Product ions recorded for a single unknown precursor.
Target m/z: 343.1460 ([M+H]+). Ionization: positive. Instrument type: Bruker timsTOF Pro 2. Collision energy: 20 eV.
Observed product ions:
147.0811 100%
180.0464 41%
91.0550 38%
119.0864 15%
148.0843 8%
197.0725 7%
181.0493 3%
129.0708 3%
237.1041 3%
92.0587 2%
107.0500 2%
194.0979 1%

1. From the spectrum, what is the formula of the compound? C19H19FN2O3
2. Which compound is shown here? 3-acetamido-4-fluoro-N-{[2-(prop-2-en-1-yloxy)phenyl]methyl}benzamide
3. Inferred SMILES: C=CCOc1ccccc1CNC(=O)c1ccc(F)c(NC(C)=O)c1
